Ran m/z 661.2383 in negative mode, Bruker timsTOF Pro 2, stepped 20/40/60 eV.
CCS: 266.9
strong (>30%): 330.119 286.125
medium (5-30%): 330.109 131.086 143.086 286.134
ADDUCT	[2M-H]-
NEUTRAL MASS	331.1242
FORMULA	C18H21NO3S
FRAGMENTS	143.086 C11H11-, 131.086 C10H11-
RDBE	9
SMILES	OCC1CN(Cc2csc(C(=O)O)c2)CCC1c1ccccc1
NAME	rac-4-{[(3R,4R)-3-(hydroxymethyl)-4-phenylpiperidin-1-yl]methyl}thiophene-2-carboxylic acid
